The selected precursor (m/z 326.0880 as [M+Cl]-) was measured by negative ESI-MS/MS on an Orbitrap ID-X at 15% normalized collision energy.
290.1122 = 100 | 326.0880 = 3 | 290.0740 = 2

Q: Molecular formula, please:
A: C12H16F3N3O2
Q: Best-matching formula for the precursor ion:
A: C12H16ClF3N3O2-
Q: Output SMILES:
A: CC(C)(C)OC(=O)N1CCc2c(C(F)(F)F)n[nH]c2C1
